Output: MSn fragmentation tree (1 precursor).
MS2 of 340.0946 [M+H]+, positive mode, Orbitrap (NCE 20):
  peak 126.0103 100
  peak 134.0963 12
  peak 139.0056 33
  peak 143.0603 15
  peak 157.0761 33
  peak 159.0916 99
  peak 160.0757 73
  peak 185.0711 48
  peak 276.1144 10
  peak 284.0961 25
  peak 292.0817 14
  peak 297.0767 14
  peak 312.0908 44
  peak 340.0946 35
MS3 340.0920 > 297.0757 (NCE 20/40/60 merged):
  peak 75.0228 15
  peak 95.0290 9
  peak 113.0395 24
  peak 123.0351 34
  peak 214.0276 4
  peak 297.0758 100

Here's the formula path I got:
C17H15ClN5O+ -(C2H3O)-> C15H12ClN5+
FORMULA: C17H14ClN5O
SMILES: CC1Cc2ccccc2N1C(=O)c1nnn(-c2ccc(Cl)cc2)n1
